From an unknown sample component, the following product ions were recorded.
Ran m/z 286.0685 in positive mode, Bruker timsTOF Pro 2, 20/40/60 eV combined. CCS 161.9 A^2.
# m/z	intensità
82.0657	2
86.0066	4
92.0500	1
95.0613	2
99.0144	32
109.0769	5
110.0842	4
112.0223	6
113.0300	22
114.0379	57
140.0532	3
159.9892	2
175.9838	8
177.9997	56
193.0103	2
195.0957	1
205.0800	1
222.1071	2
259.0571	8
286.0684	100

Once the [M+H]+ adduct is accounted for, M = 286.0685 - 1.0073 = 285.0612 Da.
formula_candidates=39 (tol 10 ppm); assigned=C11H15N3O2S2; error=+2.3 ppm; rdbe=6
Fragment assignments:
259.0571 C10H15N2O2S2+, loss of hydrogen cyanide (CHN)
177.9997 C5H8NO2S2+, loss of C6H8N2
175.9838 C5H6NO2S2+, loss of C6H10N2
114.0379 C5H8NS+, loss of C6H8N2O2S
113.0300 C5H7NS+, loss of C6H9N2O2S
112.0223 C5H6NS+, loss of C6H10N2O2S
109.0769 C6H9N2+, loss of C5H7NO2S2
99.0144 C4H5NS+, loss of C7H11N2O2S
86.0066 C3H4NS+, loss of C8H12N2O2S
Structure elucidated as CCc1ncc(S(=O)(=O)NC2(C#N)CC2(C)C)s1; its formula is C11H15N3O2S2.
